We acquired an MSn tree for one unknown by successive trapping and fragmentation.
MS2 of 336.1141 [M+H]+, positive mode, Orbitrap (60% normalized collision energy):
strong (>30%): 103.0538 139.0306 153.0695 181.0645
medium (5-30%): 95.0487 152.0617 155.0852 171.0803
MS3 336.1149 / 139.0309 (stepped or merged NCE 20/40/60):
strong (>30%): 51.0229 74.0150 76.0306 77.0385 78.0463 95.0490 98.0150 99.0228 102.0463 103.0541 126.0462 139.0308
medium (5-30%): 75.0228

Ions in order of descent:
C21H19ClNO+, minus C13H11NO gives C8H8Cl+
1. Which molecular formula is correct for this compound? C21H18ClNO
2. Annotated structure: O=C(NCCc1cccc(Cl)c1)c1ccc(-c2ccccc2)cc1
